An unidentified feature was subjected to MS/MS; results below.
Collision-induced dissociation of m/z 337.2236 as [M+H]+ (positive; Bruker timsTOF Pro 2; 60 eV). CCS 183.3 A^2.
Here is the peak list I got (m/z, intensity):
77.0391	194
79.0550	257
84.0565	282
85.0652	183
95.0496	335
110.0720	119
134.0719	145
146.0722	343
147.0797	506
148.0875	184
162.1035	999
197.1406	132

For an [M+H]+ ion, the uncharged species has mass 337.2236 - 1.0073 = 336.2163 Da.
Accurate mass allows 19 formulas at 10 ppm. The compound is C17H28N4O3 (+0.5 ppm, 6 rings plus double bonds).
Can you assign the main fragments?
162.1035 C9H12N3+, loss of C8H17NO3
148.0875 C8H10N3+, loss of C9H19NO3
146.0722 C8H8N3+, loss of C9H21NO3
95.0496 C6H7O+, loss of C11H22N4O2
84.0565 C3H6N3+, loss of C14H23NO3
79.0550 C6H7+, loss of C11H22N4O3
77.0391 C6H5+, loss of C11H24N4O3
Fragments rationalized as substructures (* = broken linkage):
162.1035 *CC1CC(c2nncn2C)CC1*
148.0875 *C1CC(c2nncn2C)CC1*
146.0722 *C1CC(c2nncn2C)CC1*
95.0496 *C(=O)C1(*)CCCC1
The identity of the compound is CCOC1(C(=O)NCC2CC(c3nncn3C)CC2O)CCCC1, formula C17H28N4O3.
